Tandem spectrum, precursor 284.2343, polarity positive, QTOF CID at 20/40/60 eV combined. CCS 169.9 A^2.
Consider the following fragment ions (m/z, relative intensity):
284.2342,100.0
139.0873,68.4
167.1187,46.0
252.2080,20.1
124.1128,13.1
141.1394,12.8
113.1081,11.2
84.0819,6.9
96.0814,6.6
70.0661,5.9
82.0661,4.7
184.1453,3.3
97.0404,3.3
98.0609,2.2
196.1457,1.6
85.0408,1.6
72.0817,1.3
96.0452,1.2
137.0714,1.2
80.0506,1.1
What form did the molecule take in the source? [M+H]+
Formula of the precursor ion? C15H30N3O2+
In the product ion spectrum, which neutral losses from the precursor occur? CH4O (methanol) to 252.2080
Class-specific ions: 70.0661 = pyrrolinium (proline/pyrrolidine immonium)
Which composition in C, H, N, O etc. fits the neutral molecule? C15H29N3O2
Tentative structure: N1(C2CCN(C(=O)NCC(OC)C(C)C)C2)CCCC1
